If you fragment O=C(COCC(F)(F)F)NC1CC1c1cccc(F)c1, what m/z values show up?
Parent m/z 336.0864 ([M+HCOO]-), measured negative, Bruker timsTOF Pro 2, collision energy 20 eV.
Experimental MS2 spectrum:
• 98.0250 [3] "C4H4NO2-"
• 115.0049 [5]
• 160.0568 [5] "C10H7FN-"
• 175.0594 [4]
• 188.0500 [3]
• 190.0661 [17]
• 200.0420 [3]
• 202.0691 [8]
• 208.0568 [3]
• 222.0725 [5] "C12H10F2NO-"
• 230.0625 [14] "C13H9FNO2-"
• 250.0672 [5] "C13H10F2NO2-"
• 270.0733 [24] "C13H11F3NO2-"
• 290.0826 [100] "C13H12F4NO2-"
